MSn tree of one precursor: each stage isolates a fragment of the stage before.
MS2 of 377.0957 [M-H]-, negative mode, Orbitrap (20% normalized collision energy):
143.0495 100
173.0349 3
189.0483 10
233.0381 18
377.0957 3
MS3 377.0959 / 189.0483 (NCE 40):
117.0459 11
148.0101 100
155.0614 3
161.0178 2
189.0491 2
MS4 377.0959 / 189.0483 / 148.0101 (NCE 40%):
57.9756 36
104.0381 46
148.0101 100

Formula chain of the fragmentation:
C21H17N2O3S-, minus C11H8O3 gives C10H9N2S-, minus C3H5 gives C7H4N2S-
{"formula": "C21H18N2O3S", "smiles": "O=C(O)Cn1c(SCCOc2cccc3ccccc23)nc2ccccc21"}
